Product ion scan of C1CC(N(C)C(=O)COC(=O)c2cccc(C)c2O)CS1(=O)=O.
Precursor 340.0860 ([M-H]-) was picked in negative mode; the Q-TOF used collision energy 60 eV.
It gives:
78.9857 30
88.0398 41
106.0421 49
107.0499 999
135.0450 76
147.0447 28
151.0399 68
164.0712 45
CCS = 172.8
